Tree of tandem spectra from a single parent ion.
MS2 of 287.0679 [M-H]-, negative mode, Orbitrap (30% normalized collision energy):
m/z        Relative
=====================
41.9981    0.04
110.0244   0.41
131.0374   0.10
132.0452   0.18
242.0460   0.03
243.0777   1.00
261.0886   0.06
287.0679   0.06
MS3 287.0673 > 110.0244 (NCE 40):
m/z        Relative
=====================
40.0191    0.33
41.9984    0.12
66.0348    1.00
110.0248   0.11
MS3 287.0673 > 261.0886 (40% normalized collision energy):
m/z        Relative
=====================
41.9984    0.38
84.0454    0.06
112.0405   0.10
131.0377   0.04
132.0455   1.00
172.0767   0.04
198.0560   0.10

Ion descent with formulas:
C14H11N2O5- -(C9H7NO3)-> C5H4NO2-
{"formula": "C14H12N2O5", "smiles": "O=C1CCC(N2Cc3ccc(C(=O)O)cc3C2=O)C(=O)N1"}
